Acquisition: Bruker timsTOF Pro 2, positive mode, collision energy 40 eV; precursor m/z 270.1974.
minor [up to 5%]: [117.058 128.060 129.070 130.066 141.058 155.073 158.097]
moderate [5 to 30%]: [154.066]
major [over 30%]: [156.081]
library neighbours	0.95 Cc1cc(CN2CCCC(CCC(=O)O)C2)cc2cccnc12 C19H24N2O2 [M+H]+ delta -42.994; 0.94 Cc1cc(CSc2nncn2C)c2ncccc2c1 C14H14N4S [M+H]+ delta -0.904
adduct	[M+H]+
neutral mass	269.1892
formula	C17H23N3
precursor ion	C17H24N3+
fragments	156.081 C11H10N+; 155.073 C11H9N+; 154.066 C11H8N+
rdbe	8
smiles	Cc1cc(CN2CC(C)C(CN)C2)cc2cccnc12
